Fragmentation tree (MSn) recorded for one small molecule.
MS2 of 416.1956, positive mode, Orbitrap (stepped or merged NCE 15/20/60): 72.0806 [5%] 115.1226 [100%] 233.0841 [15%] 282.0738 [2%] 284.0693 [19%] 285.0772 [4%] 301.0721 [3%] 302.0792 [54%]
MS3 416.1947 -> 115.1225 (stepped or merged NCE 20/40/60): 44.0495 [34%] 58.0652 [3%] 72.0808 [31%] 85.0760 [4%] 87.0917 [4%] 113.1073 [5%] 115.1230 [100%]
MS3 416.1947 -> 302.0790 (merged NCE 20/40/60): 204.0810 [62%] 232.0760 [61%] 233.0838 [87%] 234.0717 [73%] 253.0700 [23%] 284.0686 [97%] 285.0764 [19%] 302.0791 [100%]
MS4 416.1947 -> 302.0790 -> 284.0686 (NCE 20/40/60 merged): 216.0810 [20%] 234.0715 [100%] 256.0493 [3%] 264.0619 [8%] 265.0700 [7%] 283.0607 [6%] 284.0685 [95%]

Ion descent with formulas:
C23H25F3N3O+ -(C17H10F3NO)-> C6H15N2+
C23H25F3N3O+ -(C6H14N2)-> C17H11F3NO+ -(H2O)-> C17H9F3N+
What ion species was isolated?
[M+H]+
State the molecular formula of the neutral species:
C23H24F3N3O
Structure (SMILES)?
CCN1CCN(C(c2ccc(C(F)(F)F)cc2)c2ccc3cccnc3c2O)CC1
